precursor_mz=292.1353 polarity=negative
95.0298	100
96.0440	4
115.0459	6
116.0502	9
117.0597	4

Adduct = [M-H]-
Formula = C16H20FNO3
Fragments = 116.0502 C8H6N-, 96.0440 C5H6NO-, 95.0298 C6H4F-
Smiles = CCc1ccc(F)cc1C(=O)N1CCCCC1CC(=O)O
Instrument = Bruker timsTOF Pro 2
Collision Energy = 60 eV
Ccs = 171.1
